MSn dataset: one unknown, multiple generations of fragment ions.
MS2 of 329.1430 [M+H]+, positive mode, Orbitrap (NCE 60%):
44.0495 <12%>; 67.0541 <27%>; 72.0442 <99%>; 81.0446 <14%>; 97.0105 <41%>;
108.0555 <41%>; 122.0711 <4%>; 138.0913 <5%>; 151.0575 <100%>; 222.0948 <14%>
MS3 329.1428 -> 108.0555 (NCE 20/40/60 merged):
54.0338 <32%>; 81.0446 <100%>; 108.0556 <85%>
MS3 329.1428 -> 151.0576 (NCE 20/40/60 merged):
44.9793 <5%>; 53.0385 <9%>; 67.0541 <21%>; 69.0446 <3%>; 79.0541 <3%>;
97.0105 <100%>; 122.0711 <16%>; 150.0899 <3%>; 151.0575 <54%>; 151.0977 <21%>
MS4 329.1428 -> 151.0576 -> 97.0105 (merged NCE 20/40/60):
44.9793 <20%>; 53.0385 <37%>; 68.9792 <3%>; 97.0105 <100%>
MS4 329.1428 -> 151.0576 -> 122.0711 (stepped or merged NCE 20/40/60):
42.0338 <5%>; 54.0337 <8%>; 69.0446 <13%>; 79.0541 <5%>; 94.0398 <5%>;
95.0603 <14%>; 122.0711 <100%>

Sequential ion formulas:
C17H21N4OS+ -(C12H15NOS)-> C5H6N3+
C17H21N4OS+ -(C8H10N4O)-> C9H11S+ -(C4H6)-> C5H5S+
FORMULA	C17H20N4OS
SMILES	O=C(NCCn1ccn2nccc12)C1(c2cccs2)CCCC1
